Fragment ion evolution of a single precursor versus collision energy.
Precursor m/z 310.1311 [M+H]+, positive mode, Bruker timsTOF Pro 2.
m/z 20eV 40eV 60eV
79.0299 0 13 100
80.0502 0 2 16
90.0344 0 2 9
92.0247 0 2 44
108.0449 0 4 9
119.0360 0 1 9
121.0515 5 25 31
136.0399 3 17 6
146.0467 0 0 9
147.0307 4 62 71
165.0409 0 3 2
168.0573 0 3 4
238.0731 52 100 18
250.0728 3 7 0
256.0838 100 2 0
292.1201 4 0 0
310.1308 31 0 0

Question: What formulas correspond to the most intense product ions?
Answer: 256.0838 C12H10N5O2+; 238.0731 C12H8N5O+; 147.0307 C6H3N4O+; 136.0399 C7H6NO2+; 121.0515 C5H5N4+; 80.0502 C5H6N+
Question: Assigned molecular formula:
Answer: C16H15N5O2
Question: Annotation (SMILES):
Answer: c1cnc2nc(C(=O)Nc3ccccc3OCC3CC3)nn2c1
